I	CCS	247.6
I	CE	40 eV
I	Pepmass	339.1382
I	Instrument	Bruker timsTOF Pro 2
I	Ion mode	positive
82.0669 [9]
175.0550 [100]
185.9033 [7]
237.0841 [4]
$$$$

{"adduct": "[M+H]+", "neutral_mass": "338.1300", "candidate_formulas": "C15H20FN4O2P (+0.4 ppm), C10H21F3N2O7 (+2.5 ppm), C16H22N2O4S (+2.6 ppm), C12H22N2O9 (-4.8 ppm), C15H25Cl2FN2O (-5.5 ppm); 68 CHNOPSFCl formulas within 10 ppm", "formula": "C16H22N2O4S", "groups": "carboxylic acid, sulfonamide, benzene ring, piperidine", "smiles": "c1ccccc1C1C(C)CN1S(=O)(=O)N1CCC(C(=O)O)CC1", "name": "1-[(3-methyl-2-phenylazetidin-1-yl)sulfonyl]piperidine-4-carboxylic acid"}
